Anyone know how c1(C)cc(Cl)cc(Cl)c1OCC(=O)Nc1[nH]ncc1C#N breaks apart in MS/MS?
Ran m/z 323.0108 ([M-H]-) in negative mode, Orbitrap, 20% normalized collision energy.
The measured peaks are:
MZ & norm. int. \\
147.0301 & 1.000 \\
323.0088 & 0.251 \\
265.0034 & 0.198 \\
174.9710 & 0.160 \\
287.0323 & 0.116 \\
104.0246 & 0.025 \\
